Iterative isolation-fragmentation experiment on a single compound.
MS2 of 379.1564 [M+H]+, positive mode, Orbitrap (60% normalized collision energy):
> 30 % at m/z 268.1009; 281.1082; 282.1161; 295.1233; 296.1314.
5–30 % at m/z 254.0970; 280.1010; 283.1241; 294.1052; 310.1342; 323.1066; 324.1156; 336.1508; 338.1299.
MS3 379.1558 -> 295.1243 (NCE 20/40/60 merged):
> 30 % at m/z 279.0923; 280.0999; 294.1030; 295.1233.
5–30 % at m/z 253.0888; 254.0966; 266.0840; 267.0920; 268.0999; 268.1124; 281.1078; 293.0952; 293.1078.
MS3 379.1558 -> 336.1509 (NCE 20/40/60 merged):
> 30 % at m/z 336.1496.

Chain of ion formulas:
C24H19N4O+ -(C3H4N2O)-> C21H15N2+
C24H19N4O+ -(CHNO)-> C23H18N3+
formula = C24H18N4O
class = Carbazoles
smiles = Cn1c2ccccc2c2c3c(c4c5ccccc5n(CCC#N)c4c21)CNC3=O
